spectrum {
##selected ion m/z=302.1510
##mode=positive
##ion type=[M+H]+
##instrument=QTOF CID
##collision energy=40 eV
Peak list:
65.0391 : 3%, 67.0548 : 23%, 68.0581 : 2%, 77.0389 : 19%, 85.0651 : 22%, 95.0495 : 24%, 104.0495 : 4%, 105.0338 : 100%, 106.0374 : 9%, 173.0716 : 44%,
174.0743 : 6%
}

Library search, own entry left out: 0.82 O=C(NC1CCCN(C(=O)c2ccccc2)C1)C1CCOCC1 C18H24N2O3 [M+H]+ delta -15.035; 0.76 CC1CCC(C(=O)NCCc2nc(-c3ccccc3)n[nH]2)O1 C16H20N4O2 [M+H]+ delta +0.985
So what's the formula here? C16H19N3O3
Fingerprint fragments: 77.0389 = phenyl
Structure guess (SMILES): CC(NC(=O)C1(O)CCCC1)c1noc(-c2ccccc2)n1
